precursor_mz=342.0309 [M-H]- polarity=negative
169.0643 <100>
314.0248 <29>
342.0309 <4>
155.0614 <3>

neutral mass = 343.0392
candidate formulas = C15H15Cl2NO4 (+1.1 ppm), C12H3F2N9O2 (+1.2 ppm), C16H11Cl2N5 (-2.8 ppm), C11H13ClF3N3O2S (+3.7 ppm), C20H10NO3P (-4.8 ppm); 56 CHNOPSFCl formulas within 5 ppm
formula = C16H11Cl2N5
smiles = c1(Cl)cc(-n2nnnc2-c2c[nH]c3ccc(C)cc23)ccc1Cl
instrument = Orbitrap ID-X, MSn scans merged into one pseudo-MS2
collision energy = stepped or merged NCE 15/20/40/60
